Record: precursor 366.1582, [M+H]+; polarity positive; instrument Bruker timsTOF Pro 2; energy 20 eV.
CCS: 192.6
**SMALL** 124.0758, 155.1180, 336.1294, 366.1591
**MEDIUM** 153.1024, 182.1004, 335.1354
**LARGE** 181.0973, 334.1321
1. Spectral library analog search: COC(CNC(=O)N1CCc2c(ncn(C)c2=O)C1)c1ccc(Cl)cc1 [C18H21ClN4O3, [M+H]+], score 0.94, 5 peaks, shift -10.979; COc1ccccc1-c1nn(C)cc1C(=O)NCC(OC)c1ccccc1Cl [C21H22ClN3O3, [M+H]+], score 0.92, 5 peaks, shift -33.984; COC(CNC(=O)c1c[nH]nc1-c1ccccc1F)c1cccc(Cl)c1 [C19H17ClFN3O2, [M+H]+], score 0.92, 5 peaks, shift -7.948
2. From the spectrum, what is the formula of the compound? C18H24ClN3O3
3. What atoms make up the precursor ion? C18H25ClN3O3+
4. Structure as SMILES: COC(CNC(=O)N1CCCC2C(=O)N(C)CC21)c1ccc(Cl)cc1
